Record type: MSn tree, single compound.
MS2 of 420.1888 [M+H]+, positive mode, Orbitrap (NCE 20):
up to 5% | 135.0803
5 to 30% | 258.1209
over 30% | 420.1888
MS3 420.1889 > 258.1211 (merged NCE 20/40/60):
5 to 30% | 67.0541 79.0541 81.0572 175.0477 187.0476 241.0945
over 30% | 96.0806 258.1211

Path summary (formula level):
C22H25F3N3O2+ -(C10H10O2)-> C12H15F3N3+
FORMULA	C22H24F3N3O2
SMILES	COc1ccc(CC(=O)N2CCC3CN(c4ccc(C(F)(F)F)cn4)CC32)cc1C
